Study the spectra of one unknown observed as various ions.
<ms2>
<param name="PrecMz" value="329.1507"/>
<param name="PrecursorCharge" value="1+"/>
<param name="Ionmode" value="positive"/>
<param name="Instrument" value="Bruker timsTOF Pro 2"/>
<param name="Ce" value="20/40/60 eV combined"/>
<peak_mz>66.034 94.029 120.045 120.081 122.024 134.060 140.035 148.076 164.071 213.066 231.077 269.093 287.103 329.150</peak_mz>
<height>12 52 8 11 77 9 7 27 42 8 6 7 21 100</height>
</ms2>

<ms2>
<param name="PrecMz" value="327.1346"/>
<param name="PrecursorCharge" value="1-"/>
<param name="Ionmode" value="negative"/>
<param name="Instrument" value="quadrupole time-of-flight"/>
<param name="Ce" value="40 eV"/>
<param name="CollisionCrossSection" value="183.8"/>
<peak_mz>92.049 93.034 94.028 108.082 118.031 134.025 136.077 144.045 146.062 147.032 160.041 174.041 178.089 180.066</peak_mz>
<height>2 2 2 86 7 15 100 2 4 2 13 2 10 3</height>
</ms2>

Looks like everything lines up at 328.1434 from 329.1507 as [M+H]+, 328.1419 from 327.1346 as [M-H]- neutral.
formula	C18H20N2O4
fragments	from the [M+H]+ precursor, 287.103 C15H15N2O4+, 164.071 C9H10NO2+, 148.076 C9H10NO+, 122.024 C6H4NO2+, 94.029 C5H4NO+
smiles	CC(C)n1ccc(C(=O)Nc2ccccc2OC2COC2)cc1=O
